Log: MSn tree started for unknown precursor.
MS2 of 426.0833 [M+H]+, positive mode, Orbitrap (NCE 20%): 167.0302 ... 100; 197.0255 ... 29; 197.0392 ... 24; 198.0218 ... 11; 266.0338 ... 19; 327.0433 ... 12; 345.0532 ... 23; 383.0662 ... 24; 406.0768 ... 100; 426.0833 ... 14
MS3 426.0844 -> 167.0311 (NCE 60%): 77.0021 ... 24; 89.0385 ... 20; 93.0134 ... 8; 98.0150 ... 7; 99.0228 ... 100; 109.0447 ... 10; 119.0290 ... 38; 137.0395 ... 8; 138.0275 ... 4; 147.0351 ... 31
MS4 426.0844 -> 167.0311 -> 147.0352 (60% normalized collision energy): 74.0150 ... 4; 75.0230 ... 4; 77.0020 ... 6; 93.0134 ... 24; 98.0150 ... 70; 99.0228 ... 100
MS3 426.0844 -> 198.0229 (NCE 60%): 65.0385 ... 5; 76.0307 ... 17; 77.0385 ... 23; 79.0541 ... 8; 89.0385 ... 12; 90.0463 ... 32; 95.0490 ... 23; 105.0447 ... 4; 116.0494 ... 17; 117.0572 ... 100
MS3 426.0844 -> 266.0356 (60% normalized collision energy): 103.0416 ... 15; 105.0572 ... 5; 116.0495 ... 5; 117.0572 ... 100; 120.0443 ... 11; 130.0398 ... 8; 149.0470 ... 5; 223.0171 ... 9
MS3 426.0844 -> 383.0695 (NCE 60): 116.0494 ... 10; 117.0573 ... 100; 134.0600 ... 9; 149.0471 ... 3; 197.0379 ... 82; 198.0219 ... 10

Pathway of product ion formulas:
C17H15F3N5O3S+ -(HN3)-> C17H14F3N2O3S+
1. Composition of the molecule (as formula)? C17H14F3N5O3S
2. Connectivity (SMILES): Cn1nnnc1-c1cccc(S(=O)(=O)NC(=O)Cc2ccc(C(F)(F)F)cc2)c1
